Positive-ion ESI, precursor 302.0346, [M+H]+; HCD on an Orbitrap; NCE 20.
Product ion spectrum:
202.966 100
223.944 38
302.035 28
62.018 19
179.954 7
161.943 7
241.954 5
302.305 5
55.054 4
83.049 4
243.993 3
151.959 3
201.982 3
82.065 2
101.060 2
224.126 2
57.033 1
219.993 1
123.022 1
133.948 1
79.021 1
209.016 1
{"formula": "C13H13Cl2NO3", "smiles": "COc1cc(Cl)c(Cl)cc1C(=O)N1C2COCC1C2"}
